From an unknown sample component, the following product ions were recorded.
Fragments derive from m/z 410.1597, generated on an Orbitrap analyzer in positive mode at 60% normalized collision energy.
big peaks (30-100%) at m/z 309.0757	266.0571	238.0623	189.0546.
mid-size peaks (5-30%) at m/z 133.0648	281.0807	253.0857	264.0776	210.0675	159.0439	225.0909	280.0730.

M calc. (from [M+H]+): 410.1597 - 1.0073 = 409.1524 Da
Within 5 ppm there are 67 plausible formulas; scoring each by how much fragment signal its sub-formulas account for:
C21H25F2NO3S +0.3 ppm, 100%
C23H23NO6 -0.3 ppm, 100%
C17H24N5O5P +2.2 ppm, 94%
C16H26ClF2N5OS +2.3 ppm, 84%
C15H26F2N5O2PS +2.8 ppm, 96%
Coverage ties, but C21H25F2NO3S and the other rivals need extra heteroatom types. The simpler C23H23NO6 is right (-0.3 ppm; RDBE 13).
Reading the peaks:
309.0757 C18H13O5+, loss of C5H11NO
281.0807 C17H13O4+, loss of C6H11NO2
266.0571 C16H10O4+, loss of C7H14NO2
253.0857 C16H13O3+, loss of C7H11NO3
238.0623 C15H10O3+, loss of C8H14NO3
189.0546 C11H9O3+, loss of C12H15NO3
133.0648 C9H9O+, loss of C14H15NO5
Compound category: Benzopyrans / 1-benzopyrans
All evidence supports C23H23NO6 with the connectivity c1cc(Oc2c(C)oc3cc(OC)ccc3c2=O)ccc1C(=O)NCC1CCCO1.
